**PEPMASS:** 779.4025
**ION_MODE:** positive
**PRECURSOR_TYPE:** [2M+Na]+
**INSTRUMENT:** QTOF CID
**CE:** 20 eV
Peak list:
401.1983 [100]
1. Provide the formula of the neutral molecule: C22H26N4O2
2. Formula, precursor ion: C44H52N8NaO4+
